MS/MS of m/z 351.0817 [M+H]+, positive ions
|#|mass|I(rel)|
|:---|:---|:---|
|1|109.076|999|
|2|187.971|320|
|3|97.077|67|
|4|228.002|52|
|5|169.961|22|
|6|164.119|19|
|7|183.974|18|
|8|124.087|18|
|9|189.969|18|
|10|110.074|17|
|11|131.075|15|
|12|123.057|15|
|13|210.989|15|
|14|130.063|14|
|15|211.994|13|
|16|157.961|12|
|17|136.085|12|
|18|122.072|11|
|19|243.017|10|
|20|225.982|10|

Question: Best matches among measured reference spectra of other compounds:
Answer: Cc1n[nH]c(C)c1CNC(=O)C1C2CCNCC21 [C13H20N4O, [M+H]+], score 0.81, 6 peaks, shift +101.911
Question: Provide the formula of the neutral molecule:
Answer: C15H19BrN4O
Question: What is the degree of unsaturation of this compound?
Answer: 8
Question: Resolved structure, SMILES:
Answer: c1(C)c(CNC2CCOC2c2cncc(Br)c2)cnn1C
Question: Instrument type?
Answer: Bruker timsTOF Pro 2
Question: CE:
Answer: 40 eV
Question: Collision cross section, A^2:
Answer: 167.6
